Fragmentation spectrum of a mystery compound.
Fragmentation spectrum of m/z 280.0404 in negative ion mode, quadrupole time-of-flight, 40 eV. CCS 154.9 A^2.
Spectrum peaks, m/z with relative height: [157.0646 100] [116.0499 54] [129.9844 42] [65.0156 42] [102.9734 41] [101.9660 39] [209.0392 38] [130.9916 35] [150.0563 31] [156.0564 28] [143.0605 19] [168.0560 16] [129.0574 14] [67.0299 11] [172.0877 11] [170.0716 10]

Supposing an [M-H]- ion, M works out to 280.0404 + 1.0073 = 281.0477 Da.
44 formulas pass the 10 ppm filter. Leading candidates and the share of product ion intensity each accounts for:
C10H9FN5O2P -0.4 ppm, 59%
C8H12FN3O5S -1.8 ppm, 50%
C11H11N3O4S +2.3 ppm, 73%
C9H8FN7OS -6.5 ppm, 49%
C6H11F4N3O3S +6.9 ppm, 64%
Consensus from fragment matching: C11H11N3O4S (+2.3 ppm error, RDBE 8).
MS2 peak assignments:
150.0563 C8H8NO2-, loss of C3H2N2O2S
130.9916 C3H3N2O2S-, loss of C8H7NO2
129.9844 C3H2N2O2S-, loss of C8H8NO2
116.0499 C8H6N-, loss of C3H4N2O4S
65.0156 C3HN2-, loss of C8H9NO4S
Fragment-to-structure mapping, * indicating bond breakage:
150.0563 *N(C)c1ccccc1C(=O)O
130.9916 *S(=O)(=O)c1cn[nH]c1
129.9844 *S(=O)(=O)c1cn[nH]c1
65.0156 *c1cn[nH]c1
Confirmed: O=S(=O)(c1cn[nH]c1)N(C)c1ccccc1C(=O)O (C11H11N3O4S).
